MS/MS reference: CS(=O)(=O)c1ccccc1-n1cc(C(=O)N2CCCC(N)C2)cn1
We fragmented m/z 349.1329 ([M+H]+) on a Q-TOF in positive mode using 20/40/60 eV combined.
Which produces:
- big peaks [30-100%]: 249.0343, 332.1033 [C16H18N3O3S+]
- mid-size peaks [5-30%]: 99.0934, 114.0466, 121.0291, 142.0501, 142.0556, 143.0381
Collision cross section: 198.0
